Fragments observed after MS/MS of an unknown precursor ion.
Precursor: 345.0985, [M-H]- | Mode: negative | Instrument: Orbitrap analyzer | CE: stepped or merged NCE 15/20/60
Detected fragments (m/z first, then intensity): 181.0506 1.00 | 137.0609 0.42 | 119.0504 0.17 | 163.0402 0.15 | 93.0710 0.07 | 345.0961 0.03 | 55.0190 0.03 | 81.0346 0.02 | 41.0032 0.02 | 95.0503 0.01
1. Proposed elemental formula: C18H18O7
2. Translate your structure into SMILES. c1(C)c(O)c(C(=O)O)cc(C)c1OC(=O)c1cc(C)c(O)c(C)c1O
